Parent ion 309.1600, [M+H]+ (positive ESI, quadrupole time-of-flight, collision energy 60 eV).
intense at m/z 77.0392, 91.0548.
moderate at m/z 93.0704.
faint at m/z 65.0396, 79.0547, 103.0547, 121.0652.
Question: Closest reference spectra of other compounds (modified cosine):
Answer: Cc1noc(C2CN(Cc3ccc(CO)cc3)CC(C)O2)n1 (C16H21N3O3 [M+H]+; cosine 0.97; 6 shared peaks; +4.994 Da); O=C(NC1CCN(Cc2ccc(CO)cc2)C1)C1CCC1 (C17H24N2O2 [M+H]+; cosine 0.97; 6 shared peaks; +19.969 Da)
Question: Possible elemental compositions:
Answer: C19H20N2O2 (+0.8 ppm), C16H21FN2O3 (-2.9 ppm), C12H17FN8O (+5.8 ppm), C11H25ClN6S (-7.4 ppm); 26 CHNOPSFCl formulas within 10 ppm
Question: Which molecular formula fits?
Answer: C19H20N2O2
Question: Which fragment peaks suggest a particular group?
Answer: 91.0548 = benzyl/tropylium, 77.0392 = phenyl
Question: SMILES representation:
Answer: N#Cc1cccc(C2CN(Cc3ccc(CO)cc3)CCO2)c1
